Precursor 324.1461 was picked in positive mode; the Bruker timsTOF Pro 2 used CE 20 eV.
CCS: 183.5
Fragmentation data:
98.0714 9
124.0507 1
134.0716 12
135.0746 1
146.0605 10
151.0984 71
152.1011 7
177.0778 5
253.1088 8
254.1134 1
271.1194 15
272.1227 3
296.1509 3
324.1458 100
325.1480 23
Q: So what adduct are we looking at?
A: [M+H]+
Q: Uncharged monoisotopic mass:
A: 323.1382
Q: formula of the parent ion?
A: C17H18N5O2+
Q: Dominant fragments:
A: 271.1194 C14H15N4O2+; 151.0984 C7H11N4+; 146.0605 C9H8NO+; 134.0716 C7H8N3+; 98.0714 C4H8N3+
Q: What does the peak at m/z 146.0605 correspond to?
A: C9H8NO+
Q: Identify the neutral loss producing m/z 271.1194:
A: C3H3N
Q: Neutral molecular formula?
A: C17H17N5O2
Q: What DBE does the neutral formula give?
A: 12
Q: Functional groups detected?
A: amide, lactam, nitrile, benzene ring, pyrazole
Q: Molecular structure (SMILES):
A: Cc1cc(NC(=O)Cc2ccc3c(c2)NC(=O)C3)n(CCC#N)n1
